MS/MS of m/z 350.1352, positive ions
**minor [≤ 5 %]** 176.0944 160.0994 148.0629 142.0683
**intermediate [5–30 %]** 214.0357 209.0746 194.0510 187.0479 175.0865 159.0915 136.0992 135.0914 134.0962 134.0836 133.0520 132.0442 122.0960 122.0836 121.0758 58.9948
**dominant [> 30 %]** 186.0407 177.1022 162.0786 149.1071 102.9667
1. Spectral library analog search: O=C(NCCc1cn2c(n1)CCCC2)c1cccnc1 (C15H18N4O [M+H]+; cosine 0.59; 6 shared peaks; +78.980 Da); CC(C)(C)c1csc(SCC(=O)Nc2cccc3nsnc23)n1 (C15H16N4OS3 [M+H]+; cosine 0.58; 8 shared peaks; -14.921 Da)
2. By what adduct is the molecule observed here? [M+H]+
3. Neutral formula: C17H23N3OS2
4. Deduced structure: CN(C)c1ccc(NC(=O)CSc2nc(C(C)(C)C)cs2)cc1
5. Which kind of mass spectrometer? Orbitrap ID-X
6. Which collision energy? 60% (normalized)
